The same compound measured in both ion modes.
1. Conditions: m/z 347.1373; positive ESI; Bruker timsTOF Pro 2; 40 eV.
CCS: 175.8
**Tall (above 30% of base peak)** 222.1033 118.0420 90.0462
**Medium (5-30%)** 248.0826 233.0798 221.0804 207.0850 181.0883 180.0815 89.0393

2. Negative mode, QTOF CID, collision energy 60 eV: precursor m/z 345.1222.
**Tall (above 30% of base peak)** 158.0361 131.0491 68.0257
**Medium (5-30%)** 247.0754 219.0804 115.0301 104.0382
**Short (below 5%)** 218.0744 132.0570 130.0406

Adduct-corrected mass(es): 346.1300 from 347.1373 as [M+H]+, 346.1295 from 345.1222 as [M-H]-.
FORMULA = C17H14N8O
FRAGMENTS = from the [M-H]- precursor, 130.0406 C7H4N3-, 68.0257 C2H2N3-
SMILES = O=C(Nc1cccc(-n2cnnn2)c1)c1ccc(Cn2cncn2)cc1
